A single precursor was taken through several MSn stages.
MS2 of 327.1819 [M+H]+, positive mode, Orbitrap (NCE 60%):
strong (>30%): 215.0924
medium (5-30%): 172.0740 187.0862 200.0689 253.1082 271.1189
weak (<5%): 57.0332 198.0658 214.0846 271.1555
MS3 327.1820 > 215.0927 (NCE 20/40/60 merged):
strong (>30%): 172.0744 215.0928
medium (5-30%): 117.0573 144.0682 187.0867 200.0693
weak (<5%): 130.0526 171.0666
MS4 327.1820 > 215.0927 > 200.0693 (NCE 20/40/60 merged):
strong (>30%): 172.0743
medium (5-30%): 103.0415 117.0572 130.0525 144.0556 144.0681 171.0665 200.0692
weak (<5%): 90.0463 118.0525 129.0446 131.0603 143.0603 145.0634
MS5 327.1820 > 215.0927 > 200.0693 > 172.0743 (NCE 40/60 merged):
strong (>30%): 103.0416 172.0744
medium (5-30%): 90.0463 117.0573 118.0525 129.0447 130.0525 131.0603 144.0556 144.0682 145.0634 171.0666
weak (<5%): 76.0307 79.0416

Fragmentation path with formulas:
C18H23N4O2+ -(C7H12O)-> C11H11N4O+ -(CH3)-> C10H8N4O+ -(CO)-> C9H8N4+
Give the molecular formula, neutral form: C18H22N4O2. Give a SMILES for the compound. CCC(=O)Nc1nn(CC(C)C)c2nc3ccc(OC)cc3cc12.
